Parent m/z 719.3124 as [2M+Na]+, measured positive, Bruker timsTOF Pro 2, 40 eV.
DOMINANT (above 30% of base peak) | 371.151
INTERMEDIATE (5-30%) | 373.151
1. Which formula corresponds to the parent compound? C17H24N4O2S
2. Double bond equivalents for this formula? 8
